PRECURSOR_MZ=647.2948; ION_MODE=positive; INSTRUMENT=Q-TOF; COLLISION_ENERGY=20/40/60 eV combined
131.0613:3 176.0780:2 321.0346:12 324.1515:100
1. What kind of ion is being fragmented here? [2M+H]+
2. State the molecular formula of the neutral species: C19H18FN3O
3. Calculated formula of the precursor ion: C38H37F2N6O2+
4. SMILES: O=C(Cc1c[nH]c2ncccc12)NC1CCCc2ccc(F)cc21
